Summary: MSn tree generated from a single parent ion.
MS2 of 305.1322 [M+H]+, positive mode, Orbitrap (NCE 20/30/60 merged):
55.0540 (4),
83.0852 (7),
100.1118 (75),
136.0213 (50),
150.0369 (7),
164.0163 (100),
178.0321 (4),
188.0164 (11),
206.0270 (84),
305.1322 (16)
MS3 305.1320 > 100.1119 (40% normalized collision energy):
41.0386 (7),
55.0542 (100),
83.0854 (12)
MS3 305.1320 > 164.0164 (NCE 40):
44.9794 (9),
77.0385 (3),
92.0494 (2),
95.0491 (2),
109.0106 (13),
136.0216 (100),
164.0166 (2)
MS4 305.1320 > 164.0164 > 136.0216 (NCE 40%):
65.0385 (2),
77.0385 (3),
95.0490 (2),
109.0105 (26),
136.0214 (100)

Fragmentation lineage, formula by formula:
C16H21N2O2S+ -(C10H7NO2S)-> C6H14N+
C16H21N2O2S+ -(C8H15NO)-> C8H6NOS+ -(CO)-> C7H6NS+
{"formula": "C16H20N2O2S", "smiles": "O=C(CC1Sc2ccccc2NC1=O)NC1CCCCC1"}
